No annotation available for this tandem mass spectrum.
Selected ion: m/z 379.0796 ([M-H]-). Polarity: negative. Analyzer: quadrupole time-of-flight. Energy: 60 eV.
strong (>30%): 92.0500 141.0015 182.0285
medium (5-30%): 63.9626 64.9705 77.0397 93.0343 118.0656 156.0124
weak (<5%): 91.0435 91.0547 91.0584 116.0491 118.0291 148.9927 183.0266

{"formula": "C17H20N2O4S2", "smiles": "O=S(=O)(NC1CCN(S(=O)(=O)c2ccccc2)CC1)c1ccccc1"}
